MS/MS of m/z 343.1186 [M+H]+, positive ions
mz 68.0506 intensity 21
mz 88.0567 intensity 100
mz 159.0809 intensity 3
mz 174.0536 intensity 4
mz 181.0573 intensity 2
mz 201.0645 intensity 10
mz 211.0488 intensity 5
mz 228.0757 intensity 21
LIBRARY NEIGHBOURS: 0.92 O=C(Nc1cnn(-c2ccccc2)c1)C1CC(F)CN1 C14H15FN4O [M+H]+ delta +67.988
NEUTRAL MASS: 342.1104
CANDIDATE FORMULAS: C20H14N4O2 (-1.0 ppm), C15H14F4N4O (+2.8 ppm), C14H25Cl2FN2S (+4.0 ppm), C9H16F2N6O6 (+4.0 ppm); 79 CHNOPSFCl formulas within 10 ppm
FORMULA: C15H14F4N4O
SMILES: O=C(Nc1cnn(-c2ccc(C(F)(F)F)cc2)c1)C1CC(F)CN1
INSTRUMENT: Bruker timsTOF Pro 2
COLLISION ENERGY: 40 eV
CCS: 189.5
